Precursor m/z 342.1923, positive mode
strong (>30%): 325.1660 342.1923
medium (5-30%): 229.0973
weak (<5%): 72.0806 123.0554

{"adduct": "[M+H]+", "neutral_mass": "341.1852", "formula": "C18H23N5O2", "precursor_ion": "C18H24N5O2+", "fragments": "325.1660 C18H21N4O2+; 229.0973 C13H13N2O2+", "groups": "amide, aniline nitrogen, benzene ring, piperidine, pyrazole", "smiles": "Cc1cc(C(=O)Nc2ccc(C(N)=O)c(N3CCCCC3)c2)n(C)n1", "instrument": "Orbitrap ID-X", "collision_energy": "20% (normalized)"}
